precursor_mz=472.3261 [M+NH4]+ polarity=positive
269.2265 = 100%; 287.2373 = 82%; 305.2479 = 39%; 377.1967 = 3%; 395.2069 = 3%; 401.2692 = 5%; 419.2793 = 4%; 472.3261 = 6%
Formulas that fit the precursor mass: C19H43FN6OS2 (-0.2 ppm), C23H44F2O4S (-1.2 ppm), C25H42O7 (-1.7 ppm), C20H44FN4O2PS (+3.5 ppm); 37 CHNOPSFCl formulas within 5 ppm. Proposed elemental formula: C25H42O7. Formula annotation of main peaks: 419.2793 C25H39O5+; 401.2692 C25H37O4+; 305.2479 C20H33O2+; 287.2373 C20H31O+; 269.2265 C20H29+. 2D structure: C=C1C(OC2OCC(O)C(O)C2O)CC2C(C)(C)C(O)CCC2(C)C1CCC(C)=CCO. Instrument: Orbitrap ID-X. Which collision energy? NCE 15%.
